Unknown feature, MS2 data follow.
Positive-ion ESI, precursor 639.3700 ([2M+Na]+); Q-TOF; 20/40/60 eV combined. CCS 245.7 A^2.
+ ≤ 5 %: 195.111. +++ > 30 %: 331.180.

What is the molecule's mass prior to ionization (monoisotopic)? 308.1900. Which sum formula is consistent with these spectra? C17H25FN2O2. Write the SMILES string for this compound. CCCNC(=O)CCCC(=O)NC(C)(C)c1ccc(F)cc1.
